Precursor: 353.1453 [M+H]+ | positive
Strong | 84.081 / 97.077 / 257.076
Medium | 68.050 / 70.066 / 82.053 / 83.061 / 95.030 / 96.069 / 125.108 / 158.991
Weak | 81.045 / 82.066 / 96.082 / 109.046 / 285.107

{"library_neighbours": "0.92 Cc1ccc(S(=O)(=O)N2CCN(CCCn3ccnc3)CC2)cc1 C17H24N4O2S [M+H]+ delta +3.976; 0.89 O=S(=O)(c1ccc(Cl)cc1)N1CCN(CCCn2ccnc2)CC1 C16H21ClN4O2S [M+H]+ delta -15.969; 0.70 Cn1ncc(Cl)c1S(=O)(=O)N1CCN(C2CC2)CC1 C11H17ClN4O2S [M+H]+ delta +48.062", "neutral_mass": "352.1369", "formula": "C16H21FN4O2S", "groups": "tertiary amine, sulfonamide, benzene ring, piperazine, imidazole, aryl fluoride", "smiles": "O=S(=O)(c1ccc(F)cc1)N1CCN(CCCn2ccnc2)CC1", "instrument": "Bruker timsTOF Pro 2", "collision_energy": "60 eV", "ccs": "171.8"}
